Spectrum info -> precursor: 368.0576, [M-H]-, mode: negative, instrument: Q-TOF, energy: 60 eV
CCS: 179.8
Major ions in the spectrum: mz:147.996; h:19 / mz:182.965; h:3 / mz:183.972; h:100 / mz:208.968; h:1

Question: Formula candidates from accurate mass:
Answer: C16H17Cl2N3O3 (+0.5 ppm), C10H20ClF3N3O2PS (-1.5 ppm), C10H18Cl2N7O2P (+3.3 ppm), C17H11F4NO4 (+6.7 ppm), C19H13ClFN3O2 (-8.6 ppm); 145 CHNOPSFCl formulas within 10 ppm
Question: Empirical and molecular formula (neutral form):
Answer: C16H17Cl2N3O3
Question: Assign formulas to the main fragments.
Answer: 183.972 C8H4Cl2N-, 182.965 C8H3Cl2N-, 147.996 C8H3ClN-
Question: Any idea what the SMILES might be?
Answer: CC(=O)NCC1CN(C(=O)c2[nH]c3ccc(Cl)cc3c2Cl)CCO1
